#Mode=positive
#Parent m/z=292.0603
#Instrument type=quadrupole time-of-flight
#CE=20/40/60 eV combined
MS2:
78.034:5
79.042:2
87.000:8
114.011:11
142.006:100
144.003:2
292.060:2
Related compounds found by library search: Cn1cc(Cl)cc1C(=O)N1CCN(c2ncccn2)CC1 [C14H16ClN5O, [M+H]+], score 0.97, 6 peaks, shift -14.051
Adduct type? [M+H]+
Monoisotopic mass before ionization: 291.0523
Possible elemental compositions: C17H9NO4 (-0.5 ppm), C8H11FN5O4P (-0.8 ppm), C12H10ClN5O2 (+2.5 ppm), C15H8F3NO2 (+7.9 ppm), C8H14N5O3PS (-8.5 ppm); 52 CHNOPSFCl formulas within 10 ppm
Formula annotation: C12H10ClN5O2
Formula, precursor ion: C12H11ClN5O2+
Loss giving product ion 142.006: C6H6N4O
Detected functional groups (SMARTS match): amide, furan, aryl chloride
Translate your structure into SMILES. Cn1cc(Cl)cc1C(=O)Nc1nnc(-c2ccco2)[nH]1
